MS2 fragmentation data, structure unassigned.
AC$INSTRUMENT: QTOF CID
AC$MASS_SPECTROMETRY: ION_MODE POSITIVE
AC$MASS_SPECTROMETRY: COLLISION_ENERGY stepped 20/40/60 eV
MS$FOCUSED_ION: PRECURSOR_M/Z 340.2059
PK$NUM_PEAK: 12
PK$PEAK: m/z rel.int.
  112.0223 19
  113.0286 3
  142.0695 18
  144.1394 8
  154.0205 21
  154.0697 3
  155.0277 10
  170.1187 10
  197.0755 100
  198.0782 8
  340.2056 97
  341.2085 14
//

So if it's [M+H]+, the molecule itself is 340.2059 - 1.0073 = 339.1986 Da.
Formula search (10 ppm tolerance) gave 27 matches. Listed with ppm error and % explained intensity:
C17H29N3O2S +1.7 ppm, 83%
C16H31ClFNO3 +2.9 ppm, 65%
C15H31FNO4P +3.4 ppm, 69%
C10H26FN9OS +6.2 ppm, 37%
With C17H29N3O2S, the peak at m/z 112.0223 becomes C5H6NS+; with C15H31FNO4P it stays unassigned.
Formula C17H29N3O2S matches the most product ion signal (+1.7 ppm, 5 rings plus double bonds).
The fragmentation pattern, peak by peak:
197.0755 C9H13N2OS+, loss of C8H17NO
170.1187 C9H16NO2+, loss of C8H14N2S
154.0697 C8H12NS+, loss of C9H18N2O2
154.0205 C6H6N2OS+, loss of C11H24NO
144.1394 C8H18NO+, loss of C9H12N2OS
142.0695 C7H12NS+, loss of C10H18N2O2
112.0223 C5H6NS+, loss of C12H24N2O2
Annotation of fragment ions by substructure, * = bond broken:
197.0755 *C(=O)NCc1cnc(CC(C)C)s1
170.1187 *C(=O)N1CCC(CC)(CO)CC1
154.0697 *Cc1cnc(CC(C)C)s1
154.0205 *Cc1ncc(CNC(*)=O)s1
Thus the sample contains 4-ethyl-4-(hydroxymethyl)-N-{[2-(2-methylpropyl)-1,3-thiazol-5-yl]methyl}piperidine-1-carboxamide (C17H29N3O2S), drawn as CCC1(CO)CCN(C(=O)NCc2cnc(CC(C)C)s2)CC1.
